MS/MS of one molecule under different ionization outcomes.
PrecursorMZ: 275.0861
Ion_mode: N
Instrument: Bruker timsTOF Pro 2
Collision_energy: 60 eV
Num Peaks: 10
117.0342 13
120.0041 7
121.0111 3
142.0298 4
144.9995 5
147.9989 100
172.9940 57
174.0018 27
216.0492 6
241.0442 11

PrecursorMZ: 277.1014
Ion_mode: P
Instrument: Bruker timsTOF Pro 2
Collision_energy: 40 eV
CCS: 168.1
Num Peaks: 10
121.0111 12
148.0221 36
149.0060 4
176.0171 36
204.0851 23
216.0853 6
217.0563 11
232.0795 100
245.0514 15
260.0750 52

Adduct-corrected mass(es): 276.0934 from 275.0861 as [M-H]-, 276.0941 from 277.1014 as [M+H]+.
Q: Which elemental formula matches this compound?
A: C14H16N2O2S
Q: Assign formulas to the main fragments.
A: from the [M+H]+ precursor, 260.0750 C14H14NO2S+, 232.0795 C13H14NOS+, 204.0851 C12H14NS+, 176.0171 C9H6NOS+, 148.0221 C8H6NS+
Q: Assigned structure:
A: CC(C)(C)c1nc(-c2ccc(O)c(C(N)=O)c2)cs1
Q: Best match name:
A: 5-(2-tert-butyl-1,3-thiazol-4-yl)-2-hydroxybenzamide
